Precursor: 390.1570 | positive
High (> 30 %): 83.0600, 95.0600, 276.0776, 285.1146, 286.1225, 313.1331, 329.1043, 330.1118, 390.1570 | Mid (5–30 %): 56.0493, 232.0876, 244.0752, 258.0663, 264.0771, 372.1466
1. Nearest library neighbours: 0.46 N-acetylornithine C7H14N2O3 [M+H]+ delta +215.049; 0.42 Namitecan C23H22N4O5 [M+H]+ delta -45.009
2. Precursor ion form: [M+H]+
3. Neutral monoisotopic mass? 389.1499
4. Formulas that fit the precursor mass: C18H20FN5O4 (-0.5 ppm), C10H22ClF2N9O3 (-1.3 ppm), C17H24FNO8 (+2.9 ppm); 53 CHNOPSFCl formulas within 5 ppm
5. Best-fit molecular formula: C18H20FN5O4
6. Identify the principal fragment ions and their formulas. 372.1466 C18H19FN5O3+, 329.1043 C16H14FN4O3+, 285.1146 C15H14FN4O+, 276.0776 C13H11FN3O3+, 232.0876 C12H11FN3O+, 95.0600 C5H7N2+, 83.0600 C4H7N2+, 56.0493 C3H6N+
7. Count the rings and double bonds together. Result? 11
8. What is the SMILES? CON=C1CN(c2nc3c(cc2F)c(=O)c(C(=O)O)cn3C2CC2)CC1CN
9. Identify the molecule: Gemifloxacin
10. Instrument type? Orbitrap ID-X
11. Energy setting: 30% (normalized)
